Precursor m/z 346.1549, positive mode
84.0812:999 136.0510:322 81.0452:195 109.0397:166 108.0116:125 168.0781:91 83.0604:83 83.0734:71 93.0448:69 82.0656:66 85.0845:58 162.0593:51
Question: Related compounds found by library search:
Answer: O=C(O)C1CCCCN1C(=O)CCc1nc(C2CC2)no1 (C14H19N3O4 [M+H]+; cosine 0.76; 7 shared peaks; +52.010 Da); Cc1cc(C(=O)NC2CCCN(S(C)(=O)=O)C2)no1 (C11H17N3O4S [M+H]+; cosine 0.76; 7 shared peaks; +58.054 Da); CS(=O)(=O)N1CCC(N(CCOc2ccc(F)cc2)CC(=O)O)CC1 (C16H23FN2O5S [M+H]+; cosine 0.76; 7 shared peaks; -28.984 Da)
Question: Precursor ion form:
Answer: [M+H]+
Question: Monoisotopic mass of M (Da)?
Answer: 345.1471
Question: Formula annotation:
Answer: C13H23N5O4S
Question: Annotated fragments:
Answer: 168.0781 C7H10N3O2+; 136.0510 C6H6N3O+; 109.0397 C5H5N2O+; 108.0116 C2H6NO2S+; 84.0812 C5H10N+; 83.0734 C5H9N+; 83.0604 C4H7N2+; 81.0452 C4H5N2+
Question: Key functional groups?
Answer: methoxy, sulfonamide, urea, piperidine, pyrazole
Question: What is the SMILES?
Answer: COCCn1cc(NC(=O)NC2CCN(S(C)(=O)=O)CC2)cn1
Question: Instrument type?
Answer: Bruker timsTOF Pro 2
Question: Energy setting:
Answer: 60 eV
Question: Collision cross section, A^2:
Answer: 182.1
